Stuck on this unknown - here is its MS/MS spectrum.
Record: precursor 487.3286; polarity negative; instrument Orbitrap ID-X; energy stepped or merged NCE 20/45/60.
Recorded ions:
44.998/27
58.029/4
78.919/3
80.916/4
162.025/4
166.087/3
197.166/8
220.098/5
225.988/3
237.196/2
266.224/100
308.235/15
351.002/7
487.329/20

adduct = [M-H]-
neutral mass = 488.3363
precursor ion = C27H43N4O4-
fragments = 308.235 C17H30N3O2-, 266.224 C15H28N3O-, 220.098 C12H14NO3-, 197.166 C11H21N2O-, 58.029 C2H4NO-, 44.998 CHO2-
formula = C27H44N4O4
groups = ester, amide, tertiary amine, piperidine
smiles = CCOC(=O)c1[nH]c(C)c(CCC(=O)N2CCCC(C(=O)NCCCN3CCCCCC3)C2)c1C
